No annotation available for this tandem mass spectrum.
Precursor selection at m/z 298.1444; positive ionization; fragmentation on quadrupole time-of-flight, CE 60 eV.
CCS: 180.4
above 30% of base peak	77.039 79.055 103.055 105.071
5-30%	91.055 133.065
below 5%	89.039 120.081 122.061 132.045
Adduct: [M+H]+
Formula: C18H19NO3
Smiles: COC(=O)Cc1ccc(NC(=O)c2cc(C)cc(C)c2)cc1
